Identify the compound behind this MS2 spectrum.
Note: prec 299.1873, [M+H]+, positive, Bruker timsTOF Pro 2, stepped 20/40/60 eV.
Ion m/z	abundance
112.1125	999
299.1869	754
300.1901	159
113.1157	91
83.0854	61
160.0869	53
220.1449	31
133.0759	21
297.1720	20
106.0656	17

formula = C17H22N4O
smiles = CC1CCC(C)N1CC(=O)Nc1c[nH]nc1-c1ccccc1
name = 2-(2,5-dimethylpyrrolidin-1-yl)-N-(3-phenyl-1H-pyrazol-4-yl)acetamide
